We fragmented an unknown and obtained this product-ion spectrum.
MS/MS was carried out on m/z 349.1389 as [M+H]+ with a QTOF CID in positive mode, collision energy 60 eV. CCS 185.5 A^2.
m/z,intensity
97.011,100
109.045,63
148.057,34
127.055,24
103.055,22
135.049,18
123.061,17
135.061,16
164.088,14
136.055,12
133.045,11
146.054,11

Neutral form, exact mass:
348.1308
Identify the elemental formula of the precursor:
C18H22FN2O2S+
Propose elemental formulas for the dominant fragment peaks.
148.057 C9H7FN+; 127.055 C10H7+; 123.061 C8H8F+; 109.045 C7H6F+; 97.011 C5H5S+
Peak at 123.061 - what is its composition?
C8H8F+
Seeing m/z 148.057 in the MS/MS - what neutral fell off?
C9H15NO2S
Any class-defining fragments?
109.045 = fluorobenzyl
Suggest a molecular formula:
C18H21FN2O2S
Equivalents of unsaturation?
9
Does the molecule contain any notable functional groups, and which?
amide, tertiary amine, benzene ring, morpholine, thiophene, aryl fluoride
Deduced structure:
CN(Cc1ccsc1)C(=O)CN1CCOC(c2ccc(F)cc2)C1
Putative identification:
2-[2-(4-fluorophenyl)morpholin-4-yl]-N-methyl-N-[(thiophen-3-yl)methyl]acetamide
